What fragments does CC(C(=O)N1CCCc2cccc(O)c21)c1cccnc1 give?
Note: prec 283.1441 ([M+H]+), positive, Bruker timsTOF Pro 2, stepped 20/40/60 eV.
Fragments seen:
(77.039, 31) [C6H5+]
(78.035, 41) [C5H4N+]
(79.042, 38) [C5H5N+]
(79.055, 20) [C6H7+]
(93.058, 49) [C6H7N+]
(106.066, 600) [C7H8N+]
(108.081, 74) [C7H10N+]
(122.060, 59) [C7H8NO+]
(134.061, 259) [C8H8NO+]
(148.040, 26) [C8H6NO2+]
(148.077, 46) [C9H10NO+]
(149.084, 61) [C9H11NO+]
(150.092, 128) [C9H12NO+]
(176.071, 37) [C10H10NO2+]
(265.135, 50) [C17H17N2O+]
(283.145, 1000) [C17H19N2O2+]
Collision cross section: 167.3
